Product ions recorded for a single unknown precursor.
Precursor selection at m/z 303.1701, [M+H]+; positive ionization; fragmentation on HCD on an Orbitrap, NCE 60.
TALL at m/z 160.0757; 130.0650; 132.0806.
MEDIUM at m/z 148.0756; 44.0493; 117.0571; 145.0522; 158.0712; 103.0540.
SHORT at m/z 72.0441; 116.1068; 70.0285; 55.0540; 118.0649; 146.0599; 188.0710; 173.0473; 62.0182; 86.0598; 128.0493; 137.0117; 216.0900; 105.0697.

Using [M+H]+, the arithmetic 303.1701 - 1.0073 gives 302.1628 Da for M.
13 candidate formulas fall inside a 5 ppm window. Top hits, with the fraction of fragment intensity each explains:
C17H22N2O3 -0.7 ppm, 96%
C8H24FN6O3P -1.1 ppm, 85%
C11H23N6O2P +2.7 ppm, 42%
C10H22N8OS -3.0 ppm, 39%
C10H19FN8O2 +4.4 ppm, 41%
Highest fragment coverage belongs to C17H22N2O3, which deviates by -0.7 ppm and has RDBE 8.
Fragment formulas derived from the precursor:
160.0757 C10H10NO+, loss of C7H13NO2
148.0756 C9H10NO+, loss of C8H13NO2
145.0522 C9H7NO+, loss of C8H16NO2
132.0806 C9H10N+, loss of C8H13NO3
130.0650 C9H8N+, loss of C8H15NO3; indolylmethyl (quinolinium)
117.0571 C8H7N+, loss of C9H16NO3
116.1068 C6H14NO+, loss of C11H9NO2
72.0441 C3H6NO+, loss of C14H17NO2
44.0493 C2H6N+, loss of C15H17NO3
Likely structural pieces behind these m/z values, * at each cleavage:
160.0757 *Cc1c[nH]c2cccc(OC)c12
148.0756 *c1c[nH]c2cccc(OC)c12
145.0522 *c1c[nH]c2cccc(OC)c12
132.0806 *Cc1c[nH]c2cccc(*)c12
Formula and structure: C17H22N2O3; COc1cccc2[nH]cc(CC(=O)N3CCOCC3(C)C)c12
